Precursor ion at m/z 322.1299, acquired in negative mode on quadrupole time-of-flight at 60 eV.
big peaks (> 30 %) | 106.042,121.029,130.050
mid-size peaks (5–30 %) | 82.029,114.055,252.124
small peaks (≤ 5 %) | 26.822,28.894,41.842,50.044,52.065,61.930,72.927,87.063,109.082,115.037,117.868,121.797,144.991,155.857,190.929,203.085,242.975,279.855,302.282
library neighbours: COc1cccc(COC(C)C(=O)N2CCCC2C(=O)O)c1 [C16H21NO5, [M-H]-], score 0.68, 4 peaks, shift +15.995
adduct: [M-H]-
formula: C16H21NO6
fragments: 130.050 C5H8NO3-; 121.029 C7H5O2-; 106.042 C7H6O-
rdbe: 7
smiles: COc1cccc(COC(C)C(=O)N2CCOC(C(=O)O)C2)c1
name: 4-{2-[(3-methoxyphenyl)methoxy]propanoyl}morpholine-2-carboxylic acid
